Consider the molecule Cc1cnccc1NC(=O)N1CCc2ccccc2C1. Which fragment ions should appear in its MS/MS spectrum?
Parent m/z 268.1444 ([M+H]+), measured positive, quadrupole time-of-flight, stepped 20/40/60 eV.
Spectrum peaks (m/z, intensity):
#mz | INTENSITY
268.1456 | 10
160.0765 | 4
142.0658 | 14
135.0564 | 100
134.0969 | 15
116.0516 | 4
115.0548 | 9
110.0606 | 4
CCS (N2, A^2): 168.3
